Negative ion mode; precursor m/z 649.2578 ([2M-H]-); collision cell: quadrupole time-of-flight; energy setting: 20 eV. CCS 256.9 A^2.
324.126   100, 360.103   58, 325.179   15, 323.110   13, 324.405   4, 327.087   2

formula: C19H19NO4
